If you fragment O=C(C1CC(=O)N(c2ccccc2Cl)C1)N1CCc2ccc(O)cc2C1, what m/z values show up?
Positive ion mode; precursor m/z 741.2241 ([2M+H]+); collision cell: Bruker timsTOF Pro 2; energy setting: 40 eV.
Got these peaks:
371.1162:100[C20H20ClN2O3+] 232.0973:56[C13H14NO3+] 140.0269:19[C7H7ClN+] 204.1019:4[C12H14NO2+] 150.0929:2[C9H12NO+]
CCS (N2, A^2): 263.8
